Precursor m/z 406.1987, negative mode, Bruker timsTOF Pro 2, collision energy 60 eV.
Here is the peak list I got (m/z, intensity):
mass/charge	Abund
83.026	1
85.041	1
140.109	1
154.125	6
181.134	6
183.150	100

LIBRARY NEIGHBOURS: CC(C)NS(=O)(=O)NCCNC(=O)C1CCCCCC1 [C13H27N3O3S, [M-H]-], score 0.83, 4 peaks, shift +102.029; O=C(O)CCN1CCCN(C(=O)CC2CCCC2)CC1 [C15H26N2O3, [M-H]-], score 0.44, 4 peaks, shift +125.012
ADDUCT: [M+HCOO]-
FORMULA: C19H27N3O4
SMILES: N(CCNC(=O)NCc1ccc2c(c1)OCO2)C(=O)CC1CCCCC1
